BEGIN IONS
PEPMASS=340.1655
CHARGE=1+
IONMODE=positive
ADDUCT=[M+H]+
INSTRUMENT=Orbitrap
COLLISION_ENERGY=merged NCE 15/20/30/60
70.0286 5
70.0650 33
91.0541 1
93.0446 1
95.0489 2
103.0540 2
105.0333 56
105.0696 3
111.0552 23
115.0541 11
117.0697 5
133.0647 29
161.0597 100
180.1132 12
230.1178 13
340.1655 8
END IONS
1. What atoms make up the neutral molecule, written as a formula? C19H21N3O3
2. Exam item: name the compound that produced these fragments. 1-{3-[(2-methylpyrimidin-4-yl)oxy]pyrrolidin-1-yl}-4-phenylbutane-1,4-dione
3. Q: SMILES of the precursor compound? Cc1nccc(OC2CCN(C(=O)CCC(=O)c3ccccc3)C2)n1
